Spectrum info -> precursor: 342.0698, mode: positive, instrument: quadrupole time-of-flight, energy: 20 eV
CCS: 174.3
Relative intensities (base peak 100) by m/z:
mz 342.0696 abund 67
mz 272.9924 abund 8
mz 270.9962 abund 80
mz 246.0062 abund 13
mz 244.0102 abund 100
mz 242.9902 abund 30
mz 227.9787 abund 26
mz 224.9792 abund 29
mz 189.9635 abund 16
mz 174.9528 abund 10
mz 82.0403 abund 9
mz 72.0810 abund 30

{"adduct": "[M+H]+", "precursor_ion": "C12H16N5O3S2+", "fragments": "270.9962 C8H7N4O3S2+; 244.0102 C9H10NO3S2+; 242.9902 C8H7N2O3S2+; 227.9787 C8H6NO3S2+; 224.9792 C8H5N2O2S2+; 189.9635 C5H4NO3S2+; 174.9528 C5H3O3S2+; 72.0810 C4H10N+", "formula": "C12H15N5O3S2", "rdbe": "8", "smiles": "O=C(NCc1c[nH]nn1)c1sccc1S(=O)(=O)N1CCCC1", "name": "3-(pyrrolidine-1-sulfonyl)-N-[(1H-1,2,3-triazol-4-yl)methyl]thiophene-2-carboxamide"}
